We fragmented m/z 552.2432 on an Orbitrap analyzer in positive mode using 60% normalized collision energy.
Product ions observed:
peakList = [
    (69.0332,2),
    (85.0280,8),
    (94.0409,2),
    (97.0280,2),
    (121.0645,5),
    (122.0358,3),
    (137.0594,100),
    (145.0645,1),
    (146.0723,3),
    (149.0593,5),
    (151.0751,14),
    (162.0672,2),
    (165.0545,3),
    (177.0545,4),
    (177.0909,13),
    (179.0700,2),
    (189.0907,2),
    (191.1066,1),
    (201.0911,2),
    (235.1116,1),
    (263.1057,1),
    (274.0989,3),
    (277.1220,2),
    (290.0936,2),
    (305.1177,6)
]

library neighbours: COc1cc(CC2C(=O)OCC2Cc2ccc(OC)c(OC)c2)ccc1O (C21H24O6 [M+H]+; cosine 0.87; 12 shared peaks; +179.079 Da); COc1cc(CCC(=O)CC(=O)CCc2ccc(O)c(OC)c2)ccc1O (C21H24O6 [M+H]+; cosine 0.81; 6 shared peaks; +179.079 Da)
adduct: [M+NH4]+
formula: C27H34O11
precursor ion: C27H38NO11+
fragments: 305.1177 C20H17O3+, 177.0909 C11H13O2+, 151.0751 C9H11O2+, 137.0594 C8H9O2+, 85.0280 C4H5O2+
diagnostic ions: 121.0645 = methoxybenzyl
np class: Shikimates and Phenylpropanoids; Lignans; Dibenzylbutyrolactone lignans
name: Styraxlignolide f
smiles: COc1ccc(CC2C(=O)OCC2Cc2ccc(OC3OC(CO)C(O)C(O)C3O)c(OC)c2)cc1OC
main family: Styracaceae
